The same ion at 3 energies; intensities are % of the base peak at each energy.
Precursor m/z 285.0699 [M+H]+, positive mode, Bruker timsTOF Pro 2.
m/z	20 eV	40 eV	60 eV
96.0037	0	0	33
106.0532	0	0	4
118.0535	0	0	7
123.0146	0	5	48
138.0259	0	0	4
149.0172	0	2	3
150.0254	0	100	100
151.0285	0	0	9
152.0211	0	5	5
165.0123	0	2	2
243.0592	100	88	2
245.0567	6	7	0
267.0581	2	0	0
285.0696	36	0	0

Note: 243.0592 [C13H11N2OS+] is the top peak at low CE, replaced by 150.0254 [C7H6N2S+] once the energy is high.
FRAGMENTS: 243.0592 C13H11N2OS+; 150.0254 C7H6N2S+; 123.0146 C6H5NS+
FORMULA: C15H12N2O2S
SMILES: CC(=O)Nc1nc2ccc(Oc3ccccc3)cc2s1
